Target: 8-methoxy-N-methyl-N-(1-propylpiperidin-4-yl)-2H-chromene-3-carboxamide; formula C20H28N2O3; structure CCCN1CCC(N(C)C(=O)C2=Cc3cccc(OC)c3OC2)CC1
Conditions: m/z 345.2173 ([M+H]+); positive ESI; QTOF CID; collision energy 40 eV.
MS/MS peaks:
S [30-100%]:
126.1281 [C8H16N+] / 161.0604 [C10H9O2+] / 189.0551 [C11H9O3+]
M [5-30%]:
115.0546 [C9H7+] / 145.0656 [C10H9O+]
W [0-5%]:
84.0812 [C5H10N+] / 98.0966 [C6H12N+] / 118.0418 [C8H6O+] / 146.0369 [C9H6O2+]
